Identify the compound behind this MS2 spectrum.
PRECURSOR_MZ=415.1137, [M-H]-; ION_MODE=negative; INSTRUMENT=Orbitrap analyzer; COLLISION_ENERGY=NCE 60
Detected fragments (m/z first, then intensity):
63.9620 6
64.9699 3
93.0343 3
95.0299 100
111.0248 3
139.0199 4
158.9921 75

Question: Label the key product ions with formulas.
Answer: 158.9921 C6H4FO2S-, 95.0299 C6H4F-, 63.9620 O2S-
Question: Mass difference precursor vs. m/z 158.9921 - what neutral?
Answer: C15H16N2O2
Question: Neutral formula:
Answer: C21H21FN2O4S
Question: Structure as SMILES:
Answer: CN(C1CCc2c(CC(=O)O)c3ccccc3n2C1)S(=O)(=O)c1ccc(F)cc1
